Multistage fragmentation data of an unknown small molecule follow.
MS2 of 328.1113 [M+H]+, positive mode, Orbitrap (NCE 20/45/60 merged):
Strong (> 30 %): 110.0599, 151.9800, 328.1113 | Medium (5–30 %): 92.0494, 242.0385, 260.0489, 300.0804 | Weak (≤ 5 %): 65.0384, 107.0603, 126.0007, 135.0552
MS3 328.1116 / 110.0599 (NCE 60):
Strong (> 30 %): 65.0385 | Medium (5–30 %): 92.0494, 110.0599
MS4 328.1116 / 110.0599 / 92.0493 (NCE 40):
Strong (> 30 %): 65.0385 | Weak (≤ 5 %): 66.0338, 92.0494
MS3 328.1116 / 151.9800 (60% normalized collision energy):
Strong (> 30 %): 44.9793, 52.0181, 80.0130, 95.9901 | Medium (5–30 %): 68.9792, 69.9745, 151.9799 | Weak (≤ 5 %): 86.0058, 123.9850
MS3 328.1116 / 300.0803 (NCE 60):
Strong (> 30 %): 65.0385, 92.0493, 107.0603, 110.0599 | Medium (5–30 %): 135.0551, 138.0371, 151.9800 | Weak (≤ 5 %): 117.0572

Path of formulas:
C17H18N3O2S+, minus C11H16N2 gives C6H2NO2S+
C17H18N3O2S+, minus C2H4 gives C15H14N3O2S+
{"formula": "C17H17N3O2S", "smiles": "O=c1c2sccc2n(CC2CCC2)c(=O)n1Cc1ccccn1"}
